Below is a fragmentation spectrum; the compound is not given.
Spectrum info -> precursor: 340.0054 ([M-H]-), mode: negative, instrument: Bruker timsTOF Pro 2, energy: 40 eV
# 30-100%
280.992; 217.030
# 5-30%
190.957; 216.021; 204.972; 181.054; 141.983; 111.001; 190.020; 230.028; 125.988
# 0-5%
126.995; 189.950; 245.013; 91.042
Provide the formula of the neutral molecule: C14H12ClNO5S. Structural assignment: COc1cc(S(=O)(=O)Nc2cccc(C(=O)O)c2)ccc1Cl. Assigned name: 3-(4-chloro-3-methoxybenzenesulfonamido)benzoic acid.
